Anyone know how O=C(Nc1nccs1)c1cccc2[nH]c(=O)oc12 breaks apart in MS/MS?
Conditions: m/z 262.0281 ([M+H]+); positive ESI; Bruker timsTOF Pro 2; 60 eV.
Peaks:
78.034|55.3,
79.019|2.5,
80.013|4.5,
101.017|43.5 C3H5N2S+,
106.029|100.0 C6H4NO+,
107.013|27.9,
134.024|5.9 C7H4NO2+,
162.019|17.2 C8H4NO3+
